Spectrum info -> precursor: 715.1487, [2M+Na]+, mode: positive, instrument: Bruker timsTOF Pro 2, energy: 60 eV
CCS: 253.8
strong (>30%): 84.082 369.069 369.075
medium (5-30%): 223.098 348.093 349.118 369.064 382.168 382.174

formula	C17H18N2O2S2
fragments	84.082 C5H10N+
diagnostic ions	84.082 = tetrahydropyridinium (piperidine type)
rdbe	10
smiles	O=C(c1ccsc1)N1CC2CCCN(C(=O)c3ccsc3)C2C1
name	(4aS,7aS)-1,6-bis(thiophene-3-carbonyl)-octahydro-1H-pyrrolo[3,4-b]pyridine
